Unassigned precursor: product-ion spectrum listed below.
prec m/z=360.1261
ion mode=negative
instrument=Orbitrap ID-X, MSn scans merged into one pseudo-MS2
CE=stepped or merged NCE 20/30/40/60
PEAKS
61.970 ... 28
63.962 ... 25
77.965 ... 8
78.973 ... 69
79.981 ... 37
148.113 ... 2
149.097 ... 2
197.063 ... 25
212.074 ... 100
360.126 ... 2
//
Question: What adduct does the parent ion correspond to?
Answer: [M-H]-
Question: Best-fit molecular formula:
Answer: C19H23NO4S
Question: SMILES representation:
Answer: CCc1ccc(CC)c(S(=O)(=O)NC(CC(=O)O)c2ccccc2)c1
